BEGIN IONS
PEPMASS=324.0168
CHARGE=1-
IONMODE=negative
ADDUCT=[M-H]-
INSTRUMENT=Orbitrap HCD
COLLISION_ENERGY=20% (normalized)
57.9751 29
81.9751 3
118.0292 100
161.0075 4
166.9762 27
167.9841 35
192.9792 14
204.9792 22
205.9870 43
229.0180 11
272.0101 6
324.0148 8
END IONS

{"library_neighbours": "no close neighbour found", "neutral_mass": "325.0245", "formula": "C12H6F3N5OS", "fragments": "204.9792 C5F3N4S-; 192.9792 C4F3N4S-; 118.0292 C7H4NO-", "smiles": "n12nc(Cc3noc4ccccc34)sc1nnc2C(F)(F)F"}
